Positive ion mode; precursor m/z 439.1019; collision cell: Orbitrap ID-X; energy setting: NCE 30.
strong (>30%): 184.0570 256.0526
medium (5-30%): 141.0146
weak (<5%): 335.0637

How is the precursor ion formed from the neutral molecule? [M+H]+. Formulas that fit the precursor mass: C15H13F3N10OS (-0.1 ppm), C24H17ClF2N2O2 (-0.1 ppm), C19H15ClN8O3 (-2.1 ppm), C12H19F4N4O7P (+4.3 ppm), C15H25ClF2O8S (+4.5 ppm); 159 CHNOPSFCl formulas within 5 ppm. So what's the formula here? C24H17ClF2N2O2. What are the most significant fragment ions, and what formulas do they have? 256.0526 C15H11ClNO+, 184.0570 C9H8F2NO+, 141.0146 C7H3F2O+. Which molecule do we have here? (R)-VU 6008667. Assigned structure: Cc1cc(C23c4ccccc4C(=O)N2CCN3C(=O)c2ccc(F)c(F)c2)ccc1Cl.
